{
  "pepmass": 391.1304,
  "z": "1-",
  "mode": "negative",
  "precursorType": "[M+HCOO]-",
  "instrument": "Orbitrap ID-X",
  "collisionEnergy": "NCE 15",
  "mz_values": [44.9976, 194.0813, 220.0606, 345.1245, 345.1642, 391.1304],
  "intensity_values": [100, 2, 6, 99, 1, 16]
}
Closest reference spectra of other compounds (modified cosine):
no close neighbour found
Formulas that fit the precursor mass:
C12H20FN6O3P (+1.0 ppm), C21H18N2O3 (+1.3 ppm), C18H19FN2O4 (-2.0 ppm), C18H25ClF2S (-3.3 ppm), C13H22F4N2O2S (-4.7 ppm); 39 CHNOPSFCl formulas within 5 ppm
Chemical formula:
C18H19FN2O4
Best-matching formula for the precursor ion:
C19H20FN2O6-
Losses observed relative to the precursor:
CH2O2 (formic acid from the adduct) to 345.1245
Putative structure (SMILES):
CC(O)(CNC(=O)NCc1ccc(F)cc1)c1ccc2c(c1)OCO2
